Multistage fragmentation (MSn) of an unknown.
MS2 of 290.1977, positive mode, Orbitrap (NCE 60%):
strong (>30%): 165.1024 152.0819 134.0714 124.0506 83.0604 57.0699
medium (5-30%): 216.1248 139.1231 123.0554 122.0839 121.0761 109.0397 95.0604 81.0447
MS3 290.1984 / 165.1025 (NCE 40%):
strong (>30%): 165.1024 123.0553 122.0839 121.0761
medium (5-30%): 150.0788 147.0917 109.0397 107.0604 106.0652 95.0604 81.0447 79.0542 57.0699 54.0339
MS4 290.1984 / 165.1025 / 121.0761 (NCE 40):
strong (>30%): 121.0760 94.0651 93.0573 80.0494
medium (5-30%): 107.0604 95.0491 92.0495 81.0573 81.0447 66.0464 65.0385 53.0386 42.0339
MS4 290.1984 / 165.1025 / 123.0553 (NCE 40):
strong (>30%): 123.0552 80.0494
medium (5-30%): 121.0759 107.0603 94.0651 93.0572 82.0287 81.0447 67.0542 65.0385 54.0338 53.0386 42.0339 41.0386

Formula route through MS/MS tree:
C15H24N5O+, minus C6H11N3 gives C9H13N2O+, minus C2H4O gives C7H9N2+
C15H24N5O+, minus C6H11N3 gives C9H13N2O+, minus C3H6 gives C6H7N2O+
1. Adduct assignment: [M+H]+
2. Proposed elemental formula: C15H23N5O
3. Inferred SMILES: CCc1[nH]nc(NC(=O)c2cc(C(C)(C)C)nn2C)c1C
